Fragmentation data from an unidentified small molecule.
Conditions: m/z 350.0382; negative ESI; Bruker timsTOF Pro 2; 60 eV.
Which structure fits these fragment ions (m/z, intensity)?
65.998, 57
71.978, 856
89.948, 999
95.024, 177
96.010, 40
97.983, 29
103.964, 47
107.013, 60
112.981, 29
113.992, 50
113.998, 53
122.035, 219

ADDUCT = [M-H]-
FORMULA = C13H13N5O3S2
SMILES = Cc1cc(NC(=O)CSc2nnc(NCc3ccco3)s2)on1
NAME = 2-[(5-{[(furan-2-yl)methyl]amino}-1,3,4-thiadiazol-2-yl)sulfanyl]-N-(3-methyl-1,2-oxazol-5-yl)acetamide
